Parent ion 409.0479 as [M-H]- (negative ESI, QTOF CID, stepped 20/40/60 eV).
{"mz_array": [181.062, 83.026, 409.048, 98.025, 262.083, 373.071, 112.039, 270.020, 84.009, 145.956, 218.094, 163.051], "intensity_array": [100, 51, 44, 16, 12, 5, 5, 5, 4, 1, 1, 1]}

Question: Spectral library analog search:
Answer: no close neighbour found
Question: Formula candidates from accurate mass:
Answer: C20H11FN2O7 (+0.4 ppm), C17H16Cl2N4O4 (+0.8 ppm), C11H17ClF2N2O10 (+2.9 ppm), C12H14Cl2F2N8O2 (-8.1 ppm), C12H11F4N6O4P (+8.8 ppm); 271 CHNOPSFCl formulas within 10 ppm
Question: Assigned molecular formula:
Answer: C17H16Cl2N4O4
Question: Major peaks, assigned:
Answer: 373.071 C17H14ClN4O4-, 262.083 C12H12N3O4-, 181.062 C8H9N2O3-, 112.039 C5H6NO2-, 98.025 C4H4NO2-, 84.009 C3H2NO2-, 83.026 C3H3N2O-
Question: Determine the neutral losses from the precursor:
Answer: ClH (hydrogen chloride) to 373.071
Question: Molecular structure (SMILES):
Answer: O=C(NC1C2CC1N(C(=O)CN1C(=O)CCC1=O)C2)c1ncc(Cl)cc1Cl
